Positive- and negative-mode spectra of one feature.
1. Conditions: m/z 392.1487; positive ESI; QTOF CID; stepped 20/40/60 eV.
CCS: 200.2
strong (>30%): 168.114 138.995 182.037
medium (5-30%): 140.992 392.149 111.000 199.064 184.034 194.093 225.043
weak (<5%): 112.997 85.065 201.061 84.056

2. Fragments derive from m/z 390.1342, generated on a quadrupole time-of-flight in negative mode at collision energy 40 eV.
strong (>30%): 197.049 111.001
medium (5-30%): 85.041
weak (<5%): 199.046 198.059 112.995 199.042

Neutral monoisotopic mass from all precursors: 391.1414 from 392.1487 as [M+H]+; 391.1415 from 390.1342 as [M-H]-.
{"formula": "C18H22ClN5O3", "fragments": "from the [M-H]- precursor, 197.049 C9H10ClN2O-; 111.001 C6H4Cl-; 85.041 C3H5N2O-", "name": "4-chloro-N-{2-[({1-[(oxolan-2-yl)methyl]-1H-pyrazol-4-yl}carbamoyl)amino]ethyl}benzamide", "smiles": "O=C(NCCNC(=O)c1ccc(Cl)cc1)Nc1cnn(CC2CCCO2)c1"}
